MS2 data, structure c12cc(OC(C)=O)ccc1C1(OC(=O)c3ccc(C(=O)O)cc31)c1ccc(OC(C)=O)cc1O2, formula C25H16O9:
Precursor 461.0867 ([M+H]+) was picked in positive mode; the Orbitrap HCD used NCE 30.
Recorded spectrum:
abundant (30-100%): [377.0651 [C21H13O7+]]
less abundant (5-30%): [419.0758 [C23H15O8+]]
low abundance (0-5%): [119.0848]
